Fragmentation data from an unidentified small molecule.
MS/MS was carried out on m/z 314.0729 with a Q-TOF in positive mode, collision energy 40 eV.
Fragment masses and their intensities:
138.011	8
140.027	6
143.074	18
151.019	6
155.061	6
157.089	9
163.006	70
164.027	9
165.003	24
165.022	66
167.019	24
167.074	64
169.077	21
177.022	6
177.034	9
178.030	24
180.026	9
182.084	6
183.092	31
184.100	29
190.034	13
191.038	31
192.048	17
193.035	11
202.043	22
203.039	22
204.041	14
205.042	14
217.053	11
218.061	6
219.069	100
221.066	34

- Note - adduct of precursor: [M+H]+
- What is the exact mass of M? 313.0652
- What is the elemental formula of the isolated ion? C13H17ClN3O2S+
- What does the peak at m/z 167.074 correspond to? C12H9N+
- Composition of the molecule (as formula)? C13H16ClN3O2S
- Calculate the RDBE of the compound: 7
- Identify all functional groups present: aniline nitrogen, nitrile, sulfonamide, benzene ring, piperidine, aryl chloride
- Structure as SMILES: C1(NS(C)(=O)=O)CCCN(c2c(Cl)cccc2C#N)C1
- Which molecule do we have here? N-[1-(2-chloro-6-cyanophenyl)piperidin-3-yl]methanesulfonamide
